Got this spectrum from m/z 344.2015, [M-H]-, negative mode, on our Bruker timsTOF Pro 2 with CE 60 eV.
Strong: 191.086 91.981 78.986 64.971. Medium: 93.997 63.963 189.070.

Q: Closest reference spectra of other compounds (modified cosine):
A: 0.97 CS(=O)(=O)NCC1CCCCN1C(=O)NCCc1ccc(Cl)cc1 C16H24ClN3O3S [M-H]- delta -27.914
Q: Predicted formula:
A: C16H31N3O3S
Q: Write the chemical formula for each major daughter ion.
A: 191.086 C7H15N2O2S-, 93.997 CH4NO2S-, 91.981 CH2NO2S-, 78.986 CH3O2S-, 64.971 HO2S-
Q: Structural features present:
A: sulfonamide, urea, piperidine, long alkyl chain
Q: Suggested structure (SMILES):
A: CS(=O)(=O)NCC1CCCCN1C(=O)NC1CCCCCCC1
